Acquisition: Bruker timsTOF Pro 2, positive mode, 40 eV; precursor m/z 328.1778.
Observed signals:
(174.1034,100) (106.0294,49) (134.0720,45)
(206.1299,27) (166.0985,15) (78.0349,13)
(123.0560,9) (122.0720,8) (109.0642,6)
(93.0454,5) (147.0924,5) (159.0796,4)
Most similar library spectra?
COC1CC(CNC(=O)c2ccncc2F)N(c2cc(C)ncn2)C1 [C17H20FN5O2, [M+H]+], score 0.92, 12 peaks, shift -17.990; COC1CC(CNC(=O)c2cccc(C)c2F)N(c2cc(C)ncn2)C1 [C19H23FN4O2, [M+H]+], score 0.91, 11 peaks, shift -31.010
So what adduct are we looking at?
[M+H]+
Possible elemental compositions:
C15H26N3O3P (-2.0 ppm), C17H21N5O2 (+3.1 ppm), C14H27F2NO3S (+7.8 ppm), C14H22F5N3 (-8.8 ppm); 29 CHNOPSFCl formulas within 10 ppm
Proposed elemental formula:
C17H21N5O2
Elemental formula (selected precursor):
C17H22N5O2+
Assign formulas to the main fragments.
206.1299 C11H16N3O+, 174.1034 C10H12N3+, 166.0985 C8H12N3O+, 134.0720 C7H8N3+, 123.0560 C6H7N2O+, 122.0720 C6H8N3+, 106.0294 C6H4NO+, 78.0349 C5H4N+
Compound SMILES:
COC1CC(CNC(=O)c2cccnc2)N(c2cc(C)ncn2)C1
